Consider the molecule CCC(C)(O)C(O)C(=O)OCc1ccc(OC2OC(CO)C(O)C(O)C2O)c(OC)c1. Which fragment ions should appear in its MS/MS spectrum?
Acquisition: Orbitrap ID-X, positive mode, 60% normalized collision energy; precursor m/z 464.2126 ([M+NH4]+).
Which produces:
(94.0411 3) (122.0361 7) (137.0596 100)
